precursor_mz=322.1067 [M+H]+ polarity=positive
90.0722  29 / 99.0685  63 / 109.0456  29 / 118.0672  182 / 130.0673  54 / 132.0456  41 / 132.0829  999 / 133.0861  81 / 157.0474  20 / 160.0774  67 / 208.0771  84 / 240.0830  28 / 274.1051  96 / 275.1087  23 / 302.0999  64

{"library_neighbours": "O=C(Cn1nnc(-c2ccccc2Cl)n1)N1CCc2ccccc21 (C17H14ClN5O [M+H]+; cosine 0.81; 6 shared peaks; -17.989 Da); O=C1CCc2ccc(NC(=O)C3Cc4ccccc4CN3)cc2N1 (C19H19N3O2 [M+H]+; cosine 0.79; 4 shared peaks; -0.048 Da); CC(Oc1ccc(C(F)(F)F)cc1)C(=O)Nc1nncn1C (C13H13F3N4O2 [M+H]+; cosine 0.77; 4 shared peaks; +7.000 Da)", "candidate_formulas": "C14H15F4NO3 (+1.9 ppm), C19H15NO4 (-2.1 ppm), C9H17Cl2N9 (+3.2 ppm), C12H20FN3O2S2 (+4.1 ppm), C8H18ClF2N5O4 (-6.6 ppm); 63 CHNOPSFCl formulas within 10 ppm", "formula": "C14H15F4NO3", "fragments": "274.1051 C13H15F3NO2+; 208.0771 C11H11FNO2+; 160.0774 C7H11FNO2+; 132.0829 C6H11FNO+; 118.0672 C5H9FNO+", "smiles": "O=C(COc1ccccc1C(F)(F)F)N1CCOC(CF)C1", "instrument": "Bruker timsTOF Pro 2", "collision_energy": "40 eV", "ccs": "164.3"}
